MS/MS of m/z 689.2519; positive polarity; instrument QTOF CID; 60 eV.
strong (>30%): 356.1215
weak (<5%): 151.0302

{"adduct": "[2M+Na]+", "neutral_mass": "333.1311", "formula": "C17H20FN3OS", "rdbe": "9", "groups": "urea; benzene ring; thiazole; aryl fluoride", "smiles": "CC1CCc2c(F)cccc2C1NC(=O)N(C)Cc1nccs1"}
